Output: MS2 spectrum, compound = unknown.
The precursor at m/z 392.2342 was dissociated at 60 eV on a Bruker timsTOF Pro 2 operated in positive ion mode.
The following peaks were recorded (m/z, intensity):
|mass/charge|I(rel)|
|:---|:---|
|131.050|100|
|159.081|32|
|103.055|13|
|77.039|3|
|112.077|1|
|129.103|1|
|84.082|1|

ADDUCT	[M+H]+
NEUTRAL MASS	391.2260
PRECURSOR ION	C24H30N3O2+
FRAGMENTS	159.081 C11H11O+; 131.050 C9H7O+; 103.055 C8H7+
DIAGNOSTIC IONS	77.039 = phenyl
FORMULA	C24H29N3O2
RDBE	12
NAME	1-{[4-(4-cyclobutylbenzamido)phenyl]methyl}piperidine-3-carboxamide
SMILES	NC(=O)C1CCCN(Cc2ccc(NC(=O)c3ccc(C4CCC4)cc3)cc2)C1
